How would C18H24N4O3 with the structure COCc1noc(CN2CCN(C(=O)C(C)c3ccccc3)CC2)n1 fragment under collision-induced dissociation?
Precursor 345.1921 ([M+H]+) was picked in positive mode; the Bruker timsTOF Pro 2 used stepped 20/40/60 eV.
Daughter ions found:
{"ms2": [[70.066,24],[77.039,34],[79.055,40],[99.092,245],[103.055,38],[105.070,595],[176.107,23],[231.150,999]]}
